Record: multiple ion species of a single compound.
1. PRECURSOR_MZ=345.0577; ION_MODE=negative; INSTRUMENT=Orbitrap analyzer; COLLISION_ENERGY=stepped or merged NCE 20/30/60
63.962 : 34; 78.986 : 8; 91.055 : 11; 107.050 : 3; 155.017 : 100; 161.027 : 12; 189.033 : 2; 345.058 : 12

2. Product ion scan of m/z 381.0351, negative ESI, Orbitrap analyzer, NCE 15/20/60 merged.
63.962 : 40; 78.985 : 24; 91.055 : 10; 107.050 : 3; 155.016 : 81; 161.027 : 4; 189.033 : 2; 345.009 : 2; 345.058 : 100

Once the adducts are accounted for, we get 346.0650 from 345.0577 as [M-H]-, 346.0657 from 381.0351 as [M+Cl]-.
formula: C13H18N2O5S2
fragments: from the [M-H]- precursor, 161.027 C6H9O3S-; 155.017 C7H7O2S-; 91.055 C7H7-; 78.986 CH3O2S-; 63.962 O2S-
smiles: Cc1ccc(S(=O)(=O)NNC(=O)CC2CCS(=O)(=O)C2)cc1
